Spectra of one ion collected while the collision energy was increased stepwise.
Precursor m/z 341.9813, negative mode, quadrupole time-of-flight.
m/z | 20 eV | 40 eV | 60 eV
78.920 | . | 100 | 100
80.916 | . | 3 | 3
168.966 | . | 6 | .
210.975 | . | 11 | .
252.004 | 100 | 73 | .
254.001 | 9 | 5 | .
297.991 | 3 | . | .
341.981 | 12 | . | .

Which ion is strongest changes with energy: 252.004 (C11H11BrNO-) at the low end, 78.920 (Br-) at the high end.
ADDUCT: [M-H]-
FORMULA: C13H14BrNO3S
SMILES: c1ccc(Br)c(C)c1C(=O)NC1(C(=O)O)CCSC1
